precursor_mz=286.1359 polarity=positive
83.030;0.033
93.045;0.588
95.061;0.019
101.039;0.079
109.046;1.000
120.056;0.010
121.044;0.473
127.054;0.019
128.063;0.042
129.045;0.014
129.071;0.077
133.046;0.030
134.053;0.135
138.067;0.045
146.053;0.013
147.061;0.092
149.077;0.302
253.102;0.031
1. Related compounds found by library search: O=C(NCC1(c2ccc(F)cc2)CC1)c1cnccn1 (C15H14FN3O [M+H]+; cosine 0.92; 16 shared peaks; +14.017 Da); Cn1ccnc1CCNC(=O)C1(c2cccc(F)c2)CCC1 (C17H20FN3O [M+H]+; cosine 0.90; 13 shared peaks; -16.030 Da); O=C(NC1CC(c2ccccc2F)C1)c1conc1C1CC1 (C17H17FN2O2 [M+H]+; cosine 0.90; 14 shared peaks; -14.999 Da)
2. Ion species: [M+H]+
3. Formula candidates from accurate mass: C18H20ClN (+0.7 ppm), C14H21FNO2P (-2.7 ppm), C16H16FN3O (+3.1 ppm); 21 CHNOPSFCl formulas within 10 ppm
4. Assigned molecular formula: C16H16FN3O
5. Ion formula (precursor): C16H17FN3O+
6. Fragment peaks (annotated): 149.077 C10H10F+; 147.061 C10H8F+; 134.053 C9H7F+; 121.044 C8H6F+; 109.046 C7H6F+
7. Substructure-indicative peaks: 109.046 = fluorobenzyl
8. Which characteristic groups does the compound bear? amide, benzene ring, aryl fluoride
9. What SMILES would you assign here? Cc1cnc(C(=O)NCC2(c3ccc(F)cc3)CC2)cn1
10. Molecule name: N-{[1-(4-fluorophenyl)cyclopropyl]methyl}-5-methylpyrazine-2-carboxamide
11. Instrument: Bruker timsTOF Pro 2
12. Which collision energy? 40 eV
13. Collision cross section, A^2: 165.0
